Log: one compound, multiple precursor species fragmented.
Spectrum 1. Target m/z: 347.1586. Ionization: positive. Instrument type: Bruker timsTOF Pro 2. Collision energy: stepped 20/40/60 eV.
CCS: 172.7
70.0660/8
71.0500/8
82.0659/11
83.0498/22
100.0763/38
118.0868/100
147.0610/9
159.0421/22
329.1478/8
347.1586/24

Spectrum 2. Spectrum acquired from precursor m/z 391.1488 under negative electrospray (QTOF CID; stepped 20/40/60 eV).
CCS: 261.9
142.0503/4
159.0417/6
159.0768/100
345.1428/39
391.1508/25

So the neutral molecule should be 346.1513 from 347.1586 as [M+H]+, 346.1506 from 391.1488 as [M+HCOO]-.
formula	C16H21F3N2O3
fragments	from the [M+HCOO]- precursor, 345.1428 C16H20F3N2O3-, 159.0768 C6H11N2O3-, 142.0503 C6H8NO3-
smiles	CC(Cc1ccccc1C(F)(F)F)NC(=O)NCC1(O)CCOC1
